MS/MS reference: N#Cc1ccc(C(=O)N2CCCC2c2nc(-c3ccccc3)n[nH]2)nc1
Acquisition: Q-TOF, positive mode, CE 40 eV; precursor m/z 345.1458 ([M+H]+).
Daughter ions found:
strong (>30%): 198.1031 [C12H12N3+]
medium (5-30%): 95.0607 103.0297 [C6H3N2+] 131.0245 [C7H3N2O+] 186.1032 [C11H12N3+] 196.0874 [C12H10N3+]
weak (<5%): 78.0349 [C5H4N+] 104.0499 160.0514 [C8H6N3O+] 183.0794 185.0958
Ion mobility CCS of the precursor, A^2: 186.8
